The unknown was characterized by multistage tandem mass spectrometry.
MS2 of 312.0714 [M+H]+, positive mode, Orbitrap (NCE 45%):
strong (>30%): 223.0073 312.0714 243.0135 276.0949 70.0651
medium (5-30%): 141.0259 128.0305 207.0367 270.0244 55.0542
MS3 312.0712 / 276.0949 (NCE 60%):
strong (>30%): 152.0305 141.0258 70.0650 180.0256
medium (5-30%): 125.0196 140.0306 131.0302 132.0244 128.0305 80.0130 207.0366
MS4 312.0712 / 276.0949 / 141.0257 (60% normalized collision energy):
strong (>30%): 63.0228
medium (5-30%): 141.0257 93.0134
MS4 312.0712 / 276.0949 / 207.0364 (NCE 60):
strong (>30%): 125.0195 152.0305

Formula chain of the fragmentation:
C14H13ClF2N3O+, minus ClH gives C14H12F2N3O+, minus C4H7N gives C10H5F2N2O+
Which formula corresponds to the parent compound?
C14H12ClF2N3O
Annotation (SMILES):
O=c1c(Cl)c(N2CCCC2)cnn1-c1ccc(F)cc1F
